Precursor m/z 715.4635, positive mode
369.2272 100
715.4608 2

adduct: [2M+Na]+
formula: C19H30N4O2
rdbe: 7
instrument: Bruker timsTOF Pro 2
collision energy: stepped 20/40/60 eV
ccs: 260.1
